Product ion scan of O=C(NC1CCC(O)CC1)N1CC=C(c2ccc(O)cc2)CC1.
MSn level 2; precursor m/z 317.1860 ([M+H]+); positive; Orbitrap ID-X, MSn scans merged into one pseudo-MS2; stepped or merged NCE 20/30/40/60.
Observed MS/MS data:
30-100%: 42.034 / 56.049 / 81.070 / 107.049 / 147.080 / 159.080 / 171.113 / 176.107 / 317.187 | 5-30%: 79.054 / 91.054 / 96.081 / 114.091 / 115.054 / 144.057 / 202.086
